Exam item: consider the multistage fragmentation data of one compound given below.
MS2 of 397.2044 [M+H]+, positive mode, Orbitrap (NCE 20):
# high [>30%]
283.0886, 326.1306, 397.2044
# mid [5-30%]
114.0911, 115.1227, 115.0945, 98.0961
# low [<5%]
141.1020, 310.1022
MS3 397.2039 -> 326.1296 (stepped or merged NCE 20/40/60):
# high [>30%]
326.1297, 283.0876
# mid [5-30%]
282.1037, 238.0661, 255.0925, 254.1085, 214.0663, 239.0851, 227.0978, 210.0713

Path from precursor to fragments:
C22H26FN4O2+ -(C4H9N)-> C18H17FN3O2+
Formula	C22H25FN4O2
Smiles	Cc1[nH]c(C=C2C(=O)Nc3ccc(F)cc32)c(C)c1C(=O)NCCN1CCCC1
Name	Toceranib
